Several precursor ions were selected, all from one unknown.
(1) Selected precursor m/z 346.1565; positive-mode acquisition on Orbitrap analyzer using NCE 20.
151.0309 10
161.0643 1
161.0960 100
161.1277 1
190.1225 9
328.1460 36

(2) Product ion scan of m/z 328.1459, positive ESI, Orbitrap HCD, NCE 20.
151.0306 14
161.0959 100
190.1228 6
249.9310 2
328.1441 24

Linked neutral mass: 345.1492 from 346.1565 as [M+H]+; 345.1492 from 328.1459 as [M+H-H2O]+
1. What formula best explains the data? C20H24ClNO2
2. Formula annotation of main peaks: from the [M+H]+ precursor, 328.1460 C20H23ClNO+; 190.1225 C12H16NO+; 161.0960 C11H13O+; 151.0309 C9H8Cl+
3. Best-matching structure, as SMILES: CC(C)(C)c1ccc(C(=O)NCCC(O)c2cccc(Cl)c2)cc1
4. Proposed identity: 4-tert-butyl-N-[3-(3-chlorophenyl)-3-hydroxypropyl]benzamide
